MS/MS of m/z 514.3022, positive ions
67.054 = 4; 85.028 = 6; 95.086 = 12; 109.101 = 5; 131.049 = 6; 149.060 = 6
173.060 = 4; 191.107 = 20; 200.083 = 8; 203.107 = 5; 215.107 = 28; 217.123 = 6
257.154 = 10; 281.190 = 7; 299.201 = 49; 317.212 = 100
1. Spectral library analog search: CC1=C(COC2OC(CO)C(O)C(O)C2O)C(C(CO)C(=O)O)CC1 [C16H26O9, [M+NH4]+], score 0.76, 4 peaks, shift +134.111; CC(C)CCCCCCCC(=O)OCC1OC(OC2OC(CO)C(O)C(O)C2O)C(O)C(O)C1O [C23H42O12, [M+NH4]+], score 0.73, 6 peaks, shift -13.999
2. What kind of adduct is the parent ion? [M+NH4]+
3. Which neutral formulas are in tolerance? C26H40O9 (+2.3 ppm), C28H37FN4OS (+2.3 ppm), C25H35F3N4O3 (+4.5 ppm); 83 CHNOPSFCl formulas within 5 ppm
4. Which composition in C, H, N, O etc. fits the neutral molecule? C26H40O9
5. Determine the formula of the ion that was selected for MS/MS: C26H44NO9+
6. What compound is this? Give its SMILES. OC1C(CO)OC(Oc2c(C(C)C)cc3c(c2O)CC2(O)CCC(O)C(C)(C)C2CC3)C(O)C1O
7. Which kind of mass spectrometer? Orbitrap ID-X, MSn scans merged into one pseudo-MS2
8. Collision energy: merged NCE 15/20/40/60
